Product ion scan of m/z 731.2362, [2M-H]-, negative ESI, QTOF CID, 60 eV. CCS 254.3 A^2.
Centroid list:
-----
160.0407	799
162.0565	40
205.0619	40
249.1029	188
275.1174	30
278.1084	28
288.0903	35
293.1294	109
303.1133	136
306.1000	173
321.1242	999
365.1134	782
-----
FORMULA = C20H18N2O5
SMILES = CC1Oc2c(cccc2C(=O)N2CCc3cccc(C(=O)O)c3C2)NC1=O
